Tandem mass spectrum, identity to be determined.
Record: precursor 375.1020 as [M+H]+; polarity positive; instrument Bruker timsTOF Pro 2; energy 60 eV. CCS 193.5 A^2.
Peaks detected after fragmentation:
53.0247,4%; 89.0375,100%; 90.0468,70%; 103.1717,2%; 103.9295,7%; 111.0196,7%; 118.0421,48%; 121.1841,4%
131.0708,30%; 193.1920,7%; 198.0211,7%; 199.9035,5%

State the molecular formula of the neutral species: C18H18N2O5S. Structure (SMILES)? NS(=O)(=O)Cc1cccc(C(=O)N2Cc3ccccc3CC2C(=O)O)c1.
